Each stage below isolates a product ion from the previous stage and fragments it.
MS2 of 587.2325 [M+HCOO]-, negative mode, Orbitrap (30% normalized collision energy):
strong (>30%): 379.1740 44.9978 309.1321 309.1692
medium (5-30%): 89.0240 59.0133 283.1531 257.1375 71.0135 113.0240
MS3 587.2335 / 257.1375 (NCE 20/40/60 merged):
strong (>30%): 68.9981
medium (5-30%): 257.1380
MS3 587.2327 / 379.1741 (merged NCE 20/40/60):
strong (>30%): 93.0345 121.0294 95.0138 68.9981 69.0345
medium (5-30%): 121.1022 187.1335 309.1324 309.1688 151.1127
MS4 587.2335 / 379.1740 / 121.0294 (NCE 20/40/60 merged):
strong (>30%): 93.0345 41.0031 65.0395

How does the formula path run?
C27H39O14-, minus C14H18O9 gives C13H21O5-
C27H39O14-, minus C7H12O7 gives C20H27O7-, minus C13H22O5 gives C7H5O2-
Formula: C26H38O12
Class: Carbohydrates and carbohydrate conjugates
Np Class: Terpenoids; Monoterpenoids; Secoiridoid monoterpenoids
Smiles: CC=C1C(OC2OC(CO)C(O)C(O)C2O)OC=C2C(=O)OC3CC(C(C)CO)C(COC(=O)CC21)C3C
Name: Jasminin
Main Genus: Jasminum
